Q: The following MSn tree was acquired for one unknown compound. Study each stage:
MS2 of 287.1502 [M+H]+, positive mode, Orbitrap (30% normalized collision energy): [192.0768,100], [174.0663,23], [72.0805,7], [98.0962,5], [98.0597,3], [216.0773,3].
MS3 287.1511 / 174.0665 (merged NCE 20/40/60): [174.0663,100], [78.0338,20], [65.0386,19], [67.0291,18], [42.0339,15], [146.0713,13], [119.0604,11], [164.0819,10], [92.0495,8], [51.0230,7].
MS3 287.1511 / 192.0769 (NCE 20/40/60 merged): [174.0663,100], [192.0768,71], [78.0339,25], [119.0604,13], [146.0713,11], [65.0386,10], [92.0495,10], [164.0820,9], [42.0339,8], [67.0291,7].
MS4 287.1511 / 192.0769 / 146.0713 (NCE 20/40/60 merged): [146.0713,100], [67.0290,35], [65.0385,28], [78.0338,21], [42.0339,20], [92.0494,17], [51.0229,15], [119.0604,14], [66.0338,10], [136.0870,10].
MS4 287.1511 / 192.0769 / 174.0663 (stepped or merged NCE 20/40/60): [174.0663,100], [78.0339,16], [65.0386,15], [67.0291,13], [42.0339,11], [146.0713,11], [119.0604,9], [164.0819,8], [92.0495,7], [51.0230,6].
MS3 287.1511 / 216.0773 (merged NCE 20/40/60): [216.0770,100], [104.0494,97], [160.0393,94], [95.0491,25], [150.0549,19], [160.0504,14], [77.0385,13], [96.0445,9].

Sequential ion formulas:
C15H19N4O2+, minus C6H11NO gives C9H8N3O+
C15H19N4O2+, minus C4H9N gives C11H10N3O2+
FORMULA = C15H18N4O2
SMILES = Cc1cc(C)n2ncc(C(=O)N3CCOCC34CC4)c2n1
